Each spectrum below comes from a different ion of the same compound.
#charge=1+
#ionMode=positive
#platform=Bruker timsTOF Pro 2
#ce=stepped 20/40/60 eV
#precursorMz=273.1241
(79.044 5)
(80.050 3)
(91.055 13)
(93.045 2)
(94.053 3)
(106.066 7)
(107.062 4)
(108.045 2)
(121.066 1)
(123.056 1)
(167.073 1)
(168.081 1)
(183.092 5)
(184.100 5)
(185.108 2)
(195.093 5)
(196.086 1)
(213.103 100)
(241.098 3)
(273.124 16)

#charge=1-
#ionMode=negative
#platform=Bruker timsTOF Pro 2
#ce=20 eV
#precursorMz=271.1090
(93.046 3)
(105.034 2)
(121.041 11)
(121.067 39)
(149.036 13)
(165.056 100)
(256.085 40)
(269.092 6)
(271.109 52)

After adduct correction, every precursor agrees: 272.1168 from 273.1241 as [M+H]+, 272.1163 from 271.1090 as [M-H]-.
1. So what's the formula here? C15H16N2O3
2. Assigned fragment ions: from the [M-H]- precursor, 256.085 C14H12N2O3-; 149.036 C7H5N2O2-; 121.067 C8H9O-; 121.041 C6H5N2O-; 93.046 C5H5N2-
3. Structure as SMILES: COC(C(=O)Nc1cnccc1CO)c1ccccc1
